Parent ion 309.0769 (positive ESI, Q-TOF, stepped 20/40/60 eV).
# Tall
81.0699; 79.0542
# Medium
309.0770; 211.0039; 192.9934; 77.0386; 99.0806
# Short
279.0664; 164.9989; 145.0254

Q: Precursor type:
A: [M+H]+
Q: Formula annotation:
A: C13H15F3O3S
Q: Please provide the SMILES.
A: O=S(=O)(CC1CCCCO1)c1cccc(C(F)(F)F)c1
